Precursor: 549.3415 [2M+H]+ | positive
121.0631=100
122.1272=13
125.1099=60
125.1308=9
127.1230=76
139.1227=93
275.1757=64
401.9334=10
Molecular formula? C16H22N2O2. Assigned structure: Cc1cccc(OCC(=O)N2CCN3CCCC3C2)c1. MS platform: Bruker timsTOF Pro 2. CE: 60 eV.
